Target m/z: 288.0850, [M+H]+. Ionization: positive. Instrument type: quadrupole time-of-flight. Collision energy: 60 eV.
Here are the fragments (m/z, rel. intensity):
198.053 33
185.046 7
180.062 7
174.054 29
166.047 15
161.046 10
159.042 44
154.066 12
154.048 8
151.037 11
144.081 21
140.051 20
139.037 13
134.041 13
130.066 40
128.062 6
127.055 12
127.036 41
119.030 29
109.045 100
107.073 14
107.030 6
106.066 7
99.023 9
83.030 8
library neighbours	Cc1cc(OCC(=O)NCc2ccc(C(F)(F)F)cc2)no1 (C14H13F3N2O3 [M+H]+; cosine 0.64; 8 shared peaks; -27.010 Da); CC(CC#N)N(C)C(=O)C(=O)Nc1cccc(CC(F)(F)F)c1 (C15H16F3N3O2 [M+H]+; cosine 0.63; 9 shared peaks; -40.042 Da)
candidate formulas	C13H12F3NO3 (+2.8 ppm), C13H15F2NO2S (-5.0 ppm), C10H13N3O7 (+8.3 ppm); 41 CHNOPSFCl formulas within 10 ppm
formula	C13H12F3NO3
fragments	198.053 C10H7F3N+, 159.042 C8H6F3+, 119.030 C8H4F+
smiles	N(C(=O)C1CC1C(=O)O)c1cccc(C(F)(F)F)c1C
